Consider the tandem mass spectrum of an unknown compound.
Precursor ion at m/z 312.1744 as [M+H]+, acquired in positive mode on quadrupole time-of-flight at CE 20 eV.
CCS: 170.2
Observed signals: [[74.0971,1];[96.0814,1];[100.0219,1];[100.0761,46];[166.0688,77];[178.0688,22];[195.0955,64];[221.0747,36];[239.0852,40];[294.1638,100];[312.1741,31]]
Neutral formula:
C15H25N3O2S
Structure, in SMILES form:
Cc1csc(CC2(O)CCN(C(=O)N(C)C(C)C)CC2)n1
